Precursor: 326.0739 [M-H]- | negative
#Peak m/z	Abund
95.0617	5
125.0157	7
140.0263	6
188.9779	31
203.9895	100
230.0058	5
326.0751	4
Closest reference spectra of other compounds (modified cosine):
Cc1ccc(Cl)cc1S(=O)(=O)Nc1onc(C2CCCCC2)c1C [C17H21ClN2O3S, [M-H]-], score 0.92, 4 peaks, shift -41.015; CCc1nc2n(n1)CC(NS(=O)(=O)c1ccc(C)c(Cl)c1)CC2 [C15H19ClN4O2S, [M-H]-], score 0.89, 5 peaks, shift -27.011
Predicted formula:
C14H18ClN3O2S
Assign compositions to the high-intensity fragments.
230.0058 C9H9ClNO2S-, 203.9895 C7H7ClNO2S-, 188.9779 C7H6ClO2S-, 125.0157 C7H6Cl-, 95.0617 C5H7N2-
Identified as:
3-chloro-N-[1-(1,3-dimethyl-1H-pyrazol-4-yl)ethyl]-4-methylbenzene-1-sulfonamide
Annotation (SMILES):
Cc1ccc(S(=O)(=O)NC(C)c2cn(C)nc2C)cc1Cl
Instrument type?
Bruker timsTOF Pro 2
Energy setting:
40 eV
CCS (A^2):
173.0
